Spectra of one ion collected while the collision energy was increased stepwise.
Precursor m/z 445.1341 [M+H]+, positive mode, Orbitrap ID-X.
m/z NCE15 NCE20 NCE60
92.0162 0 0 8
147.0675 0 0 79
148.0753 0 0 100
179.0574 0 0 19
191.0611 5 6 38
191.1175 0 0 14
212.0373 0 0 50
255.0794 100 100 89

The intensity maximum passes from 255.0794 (C11H15N2O3S+) at low energy to 148.0753 (C9H10NO+) at high energy.
{"formula": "C21H21FN4O4S", "smiles": "CN(C)S(=O)(=O)c1ccc(C(=O)NCCOc2ccc(-c3ccc(F)cc3)nn2)cc1"}
